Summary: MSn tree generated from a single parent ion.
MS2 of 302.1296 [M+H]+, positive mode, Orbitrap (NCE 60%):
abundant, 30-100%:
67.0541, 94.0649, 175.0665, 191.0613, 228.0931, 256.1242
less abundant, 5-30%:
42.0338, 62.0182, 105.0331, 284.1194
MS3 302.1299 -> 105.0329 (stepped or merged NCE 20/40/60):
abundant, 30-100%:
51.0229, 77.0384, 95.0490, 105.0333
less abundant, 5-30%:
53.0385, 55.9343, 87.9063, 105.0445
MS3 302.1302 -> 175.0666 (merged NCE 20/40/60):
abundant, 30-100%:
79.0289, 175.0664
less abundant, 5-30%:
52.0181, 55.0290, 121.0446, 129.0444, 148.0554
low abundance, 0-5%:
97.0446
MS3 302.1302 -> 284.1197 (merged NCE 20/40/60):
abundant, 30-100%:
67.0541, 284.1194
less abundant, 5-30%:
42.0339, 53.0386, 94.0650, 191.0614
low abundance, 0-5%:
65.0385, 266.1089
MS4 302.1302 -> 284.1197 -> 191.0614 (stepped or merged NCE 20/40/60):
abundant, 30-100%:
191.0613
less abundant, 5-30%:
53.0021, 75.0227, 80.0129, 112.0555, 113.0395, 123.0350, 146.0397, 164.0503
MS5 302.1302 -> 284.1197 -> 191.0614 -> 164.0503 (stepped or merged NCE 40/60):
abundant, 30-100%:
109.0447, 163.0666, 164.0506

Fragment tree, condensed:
C16H17FN3O2+ -(C6H9NO2)-> C10H8FN2+
C16H17FN3O2+ -(H2O)-> C16H15FN3O+
Formula: C16H16FN3O2
Smiles: c1cc(-c2ccc(F)cc2)nnc1N1CCCC(C(=O)O)C1
